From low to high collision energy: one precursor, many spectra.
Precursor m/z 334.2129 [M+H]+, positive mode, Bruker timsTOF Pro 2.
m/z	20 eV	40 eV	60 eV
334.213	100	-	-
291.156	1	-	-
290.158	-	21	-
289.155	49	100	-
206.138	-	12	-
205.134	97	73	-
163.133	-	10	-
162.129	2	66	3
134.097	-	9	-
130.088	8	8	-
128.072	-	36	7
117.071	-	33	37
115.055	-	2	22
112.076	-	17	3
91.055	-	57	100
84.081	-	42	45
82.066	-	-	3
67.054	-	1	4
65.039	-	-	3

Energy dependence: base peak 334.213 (C18H28N3O3+) at low CE -> 91.055 (C7H7+) at high CE.
Give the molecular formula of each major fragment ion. 289.155 C16H21N2O3+, 205.134 C12H17N2O+, 162.129 C11H16N+, 128.072 C6H10NO2+, 117.071 C9H9+, 115.055 C9H7+, 112.076 C6H10NO+, 91.055 C7H7+. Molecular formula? C18H27N3O3. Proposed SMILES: C(C(Cc1ccccc1)NC(=O)N1CCCC(C(=O)O)C1)N(C)C.
